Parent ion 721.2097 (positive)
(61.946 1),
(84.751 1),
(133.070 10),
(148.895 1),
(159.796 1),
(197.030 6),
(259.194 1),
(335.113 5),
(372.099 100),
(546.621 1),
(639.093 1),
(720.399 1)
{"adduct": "[2M+Na]+", "formula": "C16H19N3O4S", "fragments": "372.099 C16H19N3NaO4S+", "smiles": "N1(S(=O)(=O)c2cn(C(C)C)cn2)CCCc2cc(C(=O)O)ccc21", "instrument": "Bruker timsTOF Pro 2", "collision_energy": "60 eV", "ccs": "251.4"}
